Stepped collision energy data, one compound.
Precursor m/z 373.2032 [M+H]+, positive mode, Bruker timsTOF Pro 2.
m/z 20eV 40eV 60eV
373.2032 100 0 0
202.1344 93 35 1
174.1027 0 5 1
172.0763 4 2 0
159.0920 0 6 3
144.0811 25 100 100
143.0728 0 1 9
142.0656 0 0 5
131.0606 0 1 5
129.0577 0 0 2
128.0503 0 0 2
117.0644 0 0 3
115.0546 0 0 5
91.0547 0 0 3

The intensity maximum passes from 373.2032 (C23H25N4O+) at low energy to 144.0811 (C10H10N+) at high energy.
fragments	202.1344 C12H16N3+, 144.0811 C10H10N+
formula	C23H24N4O
smiles	Cc1cccc2c(CC(=O)N3CCCN(c4ccccc4C#N)CC3)c[nH]c12
